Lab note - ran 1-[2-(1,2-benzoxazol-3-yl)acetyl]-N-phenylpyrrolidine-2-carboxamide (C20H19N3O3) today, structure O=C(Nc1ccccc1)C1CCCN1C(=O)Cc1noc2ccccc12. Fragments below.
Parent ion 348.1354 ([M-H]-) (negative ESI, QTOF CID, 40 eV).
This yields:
92.0510 28
93.0340 3
118.0302 100
120.0465 3
153.0672 14
158.0248 3
189.1038 39
201.0680 2
201.1041 5
212.0735 2
227.0838 9
228.1149 6
229.0976 6
255.0777 2
